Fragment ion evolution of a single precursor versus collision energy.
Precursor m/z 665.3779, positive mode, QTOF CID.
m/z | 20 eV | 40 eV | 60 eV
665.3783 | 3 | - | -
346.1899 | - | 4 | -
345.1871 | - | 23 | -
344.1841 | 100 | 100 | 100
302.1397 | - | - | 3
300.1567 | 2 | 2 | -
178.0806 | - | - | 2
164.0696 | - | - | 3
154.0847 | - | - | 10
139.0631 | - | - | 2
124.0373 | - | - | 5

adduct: [2M+Na]+
fragments: 344.1841 C18H27NNaO4+
formula: C18H27NO4
smiles: COC1CC(CO)N(C(=O)COc2cc(C)ccc2C(C)C)C1
